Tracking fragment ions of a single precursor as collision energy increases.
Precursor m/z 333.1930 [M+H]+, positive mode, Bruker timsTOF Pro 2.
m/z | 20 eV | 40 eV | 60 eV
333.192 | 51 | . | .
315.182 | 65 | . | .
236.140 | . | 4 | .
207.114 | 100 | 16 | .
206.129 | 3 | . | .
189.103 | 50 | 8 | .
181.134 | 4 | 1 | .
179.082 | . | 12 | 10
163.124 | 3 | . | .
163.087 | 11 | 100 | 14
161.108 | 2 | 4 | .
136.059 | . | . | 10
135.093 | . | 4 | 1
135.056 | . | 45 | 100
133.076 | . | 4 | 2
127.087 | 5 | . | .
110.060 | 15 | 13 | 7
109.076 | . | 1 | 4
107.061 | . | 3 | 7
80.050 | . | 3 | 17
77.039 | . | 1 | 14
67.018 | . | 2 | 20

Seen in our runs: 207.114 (C11H15N2O2+) tops the low-energy scan, 135.056 (C7H7N2O+) tops the high-energy scan.
Which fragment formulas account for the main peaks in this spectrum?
315.182 C17H23N4O2+, 207.114 C11H15N2O2+, 189.103 C11H13N2O+, 179.082 C9H11N2O2+, 163.087 C9H11N2O+, 135.056 C7H7N2O+, 110.060 C6H8NO+, 80.050 C5H6N+
Empirical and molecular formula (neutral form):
C17H24N4O3
Suggested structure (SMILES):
c1(CNC(=O)c2c3c(nn2CC)C(C)OC(C)C3)ncc(CC)o1
